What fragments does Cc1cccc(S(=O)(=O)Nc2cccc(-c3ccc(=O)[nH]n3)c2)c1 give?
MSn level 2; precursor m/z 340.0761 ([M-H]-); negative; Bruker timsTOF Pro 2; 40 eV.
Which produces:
[
107.0509  0.12
155.0165  0.05 (C7H7O2S-)
158.0478  0.10
184.0521  0.07 (C10H6N3O-)
185.0592  0.61
186.0675  1.00 (C10H8N3O-)
206.0962  0.04
270.0577  0.04
274.0982  0.10
276.1147  0.50
340.0768  0.72 (C17H14N3O3S-)
]
